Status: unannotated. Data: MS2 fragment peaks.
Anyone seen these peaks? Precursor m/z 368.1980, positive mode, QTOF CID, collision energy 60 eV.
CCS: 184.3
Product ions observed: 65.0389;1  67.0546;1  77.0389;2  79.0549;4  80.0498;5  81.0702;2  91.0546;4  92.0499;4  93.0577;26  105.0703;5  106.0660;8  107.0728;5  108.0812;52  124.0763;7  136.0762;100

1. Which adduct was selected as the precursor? [M+H]+
2. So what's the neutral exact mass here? 367.1896
3. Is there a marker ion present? 91.0546 = benzyl/tropylium, 77.0389 = phenyl
4. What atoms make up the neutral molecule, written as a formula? C21H25N3O3
5. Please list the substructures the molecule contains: amide, lactam, benzene ring, pyridine
6. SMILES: Cc1cc(C)c(CNC(=O)C2CC(=O)N(CCc3ccccc3)C2)c(=O)[nH]1
